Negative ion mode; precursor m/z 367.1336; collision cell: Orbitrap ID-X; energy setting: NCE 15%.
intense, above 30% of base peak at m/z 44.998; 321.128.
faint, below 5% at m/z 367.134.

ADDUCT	[M+HCOO]-
NEUTRAL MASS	322.1351
FORMULA	C16H22N2O3S
FRAGMENTS	321.128 C16H21N2O3S-
SMILES	CS(=O)(=O)N1CCC(C(=O)NC2(c3ccccc3)CC2)CC1
